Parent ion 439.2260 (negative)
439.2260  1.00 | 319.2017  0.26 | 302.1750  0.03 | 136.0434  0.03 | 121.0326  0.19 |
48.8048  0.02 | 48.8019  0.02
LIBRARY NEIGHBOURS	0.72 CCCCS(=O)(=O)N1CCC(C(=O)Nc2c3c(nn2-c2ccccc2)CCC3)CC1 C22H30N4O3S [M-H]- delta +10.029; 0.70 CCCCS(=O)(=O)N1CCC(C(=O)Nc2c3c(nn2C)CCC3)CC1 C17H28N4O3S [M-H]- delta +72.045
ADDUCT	[M-H]-
NEUTRAL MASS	440.2345
FORMULA	C22H36N2O5S
SMILES	CCCCS(=O)(=O)NC(Cc1ccc(OCCCCC2CCNCC2)cc1)C(=O)O
NAME	tirofiban
INSTRUMENT	Orbitrap ID-X
COLLISION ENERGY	NCE 20
